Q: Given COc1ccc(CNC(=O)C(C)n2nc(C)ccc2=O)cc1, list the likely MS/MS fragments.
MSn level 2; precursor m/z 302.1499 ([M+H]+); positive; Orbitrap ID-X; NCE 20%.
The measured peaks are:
121.065 / 74.0 [C8H9O+]
137.071 / 45.9 [C7H9N2O+]
165.066 / 100.0 [C8H9N2O2+]
